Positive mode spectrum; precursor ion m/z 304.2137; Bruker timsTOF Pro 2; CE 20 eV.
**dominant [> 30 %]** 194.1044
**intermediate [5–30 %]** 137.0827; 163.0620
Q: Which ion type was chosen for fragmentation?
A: [M+H]+
Q: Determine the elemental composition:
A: C16H25N5O
Q: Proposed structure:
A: CN(C(=O)Nc1ccn(CCC#N)n1)C1CCCCCCC1
